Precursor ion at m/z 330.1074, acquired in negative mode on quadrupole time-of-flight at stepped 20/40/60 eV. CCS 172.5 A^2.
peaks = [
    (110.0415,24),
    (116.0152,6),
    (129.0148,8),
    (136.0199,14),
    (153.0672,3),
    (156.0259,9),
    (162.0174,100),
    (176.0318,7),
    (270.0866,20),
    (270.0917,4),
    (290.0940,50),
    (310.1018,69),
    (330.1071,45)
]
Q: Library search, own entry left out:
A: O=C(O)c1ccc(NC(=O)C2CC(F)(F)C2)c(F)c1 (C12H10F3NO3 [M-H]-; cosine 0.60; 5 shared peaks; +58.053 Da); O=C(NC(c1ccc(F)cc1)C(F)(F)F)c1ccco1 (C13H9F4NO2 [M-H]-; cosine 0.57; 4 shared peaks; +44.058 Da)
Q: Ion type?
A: [M-H]-
Q: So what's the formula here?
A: C14H16F3N3O3
Q: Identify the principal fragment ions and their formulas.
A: 310.1018 C14H14F2N3O3-; 290.0940 C14H13FN3O3-; 162.0174 C6H3F3NO-
Q: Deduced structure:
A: NC(=O)C1CCCN(C(=O)Cn2cc(C(F)(F)F)ccc2=O)C1
